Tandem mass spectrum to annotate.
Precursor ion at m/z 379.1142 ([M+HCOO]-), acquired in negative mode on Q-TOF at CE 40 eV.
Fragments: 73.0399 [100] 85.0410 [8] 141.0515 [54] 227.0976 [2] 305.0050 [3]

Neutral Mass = 334.1163
Fragments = 85.0410 C3H5N2O-; 73.0399 C2H5N2O-
Formula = C14H20F2N2O3S
Rdbe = 5
Groups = urea, benzene ring, aryl fluoride
Smiles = CC(CNC(=O)N(C)CCS(C)(=O)=O)c1ccc(F)c(F)c1
